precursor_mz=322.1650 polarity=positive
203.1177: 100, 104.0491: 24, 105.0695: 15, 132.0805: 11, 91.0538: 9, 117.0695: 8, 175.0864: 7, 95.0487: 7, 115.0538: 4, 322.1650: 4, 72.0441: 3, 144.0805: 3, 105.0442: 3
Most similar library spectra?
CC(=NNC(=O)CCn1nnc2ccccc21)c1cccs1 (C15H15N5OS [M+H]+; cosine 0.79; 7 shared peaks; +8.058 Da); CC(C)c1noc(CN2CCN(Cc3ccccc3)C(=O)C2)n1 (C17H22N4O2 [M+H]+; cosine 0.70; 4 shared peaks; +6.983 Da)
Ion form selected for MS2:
[M+H]+
Candidate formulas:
C13H19F4N5 (+0.2 ppm), C17H23NO5 (+0.3 ppm), C18H19N5O (-3.9 ppm), C18H24FNOS (+4.5 ppm), C10H21ClFN9 (-4.7 ppm); 13 CHNOPSFCl formulas within 5 ppm
Molecular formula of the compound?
C18H19N5O
Fragment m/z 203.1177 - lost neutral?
C6H5N3
Compound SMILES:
CCC(=NNC(=O)CCn1nnc2ccccc21)c1ccccc1
Which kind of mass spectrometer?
Orbitrap ID-X
Collision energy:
NCE 20/30/60 merged
